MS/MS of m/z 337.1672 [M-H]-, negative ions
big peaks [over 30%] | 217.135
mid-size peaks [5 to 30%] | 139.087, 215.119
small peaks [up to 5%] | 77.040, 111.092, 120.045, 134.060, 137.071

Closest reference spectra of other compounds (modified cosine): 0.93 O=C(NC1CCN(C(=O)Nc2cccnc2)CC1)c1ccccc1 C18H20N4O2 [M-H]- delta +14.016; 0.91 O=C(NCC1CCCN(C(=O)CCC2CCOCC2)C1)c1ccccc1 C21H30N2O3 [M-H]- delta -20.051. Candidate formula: C19H22N4O2. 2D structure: O=C(NCC1CCCCN1C(=O)Nc1cccnc1)c1ccccc1. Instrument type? Bruker timsTOF Pro 2. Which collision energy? 40 eV. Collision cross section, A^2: 182.4.
